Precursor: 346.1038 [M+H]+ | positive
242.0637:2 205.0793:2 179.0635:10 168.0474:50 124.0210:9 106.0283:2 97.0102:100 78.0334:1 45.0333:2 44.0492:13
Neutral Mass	345.0970
Candidate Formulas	C15H21FNO3PS (+0.4 ppm), C17H19N3OS2 (-1.2 ppm), C12H22F2NO4PS (-2.9 ppm), C25H12FN (+3.3 ppm), C18H20NO2PS (+3.7 ppm); 38 CHNOPSFCl formulas within 5 ppm
Formula	C17H19N3OS2
Fragments	168.0474 C8H10NOS+; 97.0102 C5H5S+; 44.0492 C2H6N+
Groups	amide; thiophene; pyrazole
Smiles	Cc1nn(CCNC(=O)Cc2ccsc2)c(C)c1-c1cccs1
Instrument	Orbitrap ID-X
Collision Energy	60% (normalized)
